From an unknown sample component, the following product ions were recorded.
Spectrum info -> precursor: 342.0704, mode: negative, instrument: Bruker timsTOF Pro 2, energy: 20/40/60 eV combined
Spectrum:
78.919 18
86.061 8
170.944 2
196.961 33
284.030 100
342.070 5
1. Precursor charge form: [M-H]-
2. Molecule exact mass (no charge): 343.0783
3. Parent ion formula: C15H21BrNO3-
4. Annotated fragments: 284.030 C12H15BrNO2-; 196.961 C8H6BrO-; 86.061 C4H8NO-; 78.919 Br-
5. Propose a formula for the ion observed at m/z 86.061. C4H8NO-
6. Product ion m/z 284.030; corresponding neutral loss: C3H6O
7. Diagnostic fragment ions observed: 78.919 = bromide
8. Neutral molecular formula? C15H22BrNO3
9. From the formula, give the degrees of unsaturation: 5
10. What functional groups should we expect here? amide; alcohol; benzene ring; aryl bromide
11. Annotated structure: CC(C)C(=O)NC(C)c1ccc(Br)cc1OCCCO
12. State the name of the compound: N-{1-[4-bromo-2-(3-hydroxypropoxy)phenyl]ethyl}-2-methylpropanamide
